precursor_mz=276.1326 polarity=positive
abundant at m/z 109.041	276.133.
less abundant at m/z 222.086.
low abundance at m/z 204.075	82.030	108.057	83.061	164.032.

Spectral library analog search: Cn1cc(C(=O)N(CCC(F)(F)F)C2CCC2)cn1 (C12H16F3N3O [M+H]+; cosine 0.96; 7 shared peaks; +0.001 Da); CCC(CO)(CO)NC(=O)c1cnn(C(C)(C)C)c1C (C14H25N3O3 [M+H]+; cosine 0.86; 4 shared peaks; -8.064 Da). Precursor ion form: [M+H]+. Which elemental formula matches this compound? C12H16F3N3O. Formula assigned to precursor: C12H17F3N3O+. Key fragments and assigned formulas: 222.086 C8H11F3N3O+; 204.075 C8H9F3N3+; 109.041 C5H5N2O+. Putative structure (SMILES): n1(C)cc(C(=O)N(CCC(F)(F)F)CC2CC2)cn1. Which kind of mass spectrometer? Bruker timsTOF Pro 2. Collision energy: 20/40/60 eV combined. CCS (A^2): 156.7.
